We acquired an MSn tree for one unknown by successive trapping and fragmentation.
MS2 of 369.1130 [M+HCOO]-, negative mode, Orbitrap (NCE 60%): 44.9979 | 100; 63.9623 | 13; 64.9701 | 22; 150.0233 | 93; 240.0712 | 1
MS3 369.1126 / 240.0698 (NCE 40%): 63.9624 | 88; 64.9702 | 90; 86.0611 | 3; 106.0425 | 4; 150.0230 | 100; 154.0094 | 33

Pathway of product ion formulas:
C16H21N2O6S-, minus C5H7NO3 gives C11H14NO3S-
- Which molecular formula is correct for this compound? C15H20N2O4S
- What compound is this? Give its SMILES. Cc1ccc(S(=O)(=O)N2CCOCC2)cc1C(=O)NC1CC1
